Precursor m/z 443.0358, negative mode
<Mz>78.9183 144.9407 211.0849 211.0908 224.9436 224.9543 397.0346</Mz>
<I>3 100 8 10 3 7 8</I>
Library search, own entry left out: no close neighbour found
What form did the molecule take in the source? [M+HCOO]-
Exact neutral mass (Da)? 398.0378
What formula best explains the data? C18H15BrN4O2
Major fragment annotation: 397.0346 C18H14BrN4O2-, 211.0908 C13H11N2O-, 144.9407 C3H2BrN2-
Losses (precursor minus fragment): CH2O2 (formic acid from the adduct) to 397.0346
Proposed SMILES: O=C(c1cc(Cn2cc(Br)cn2)on1)N1CC2(CC2)c2ccccc21
Instrument: Bruker timsTOF Pro 2
CE: stepped 20/40/60 eV
Collision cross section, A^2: 195.3
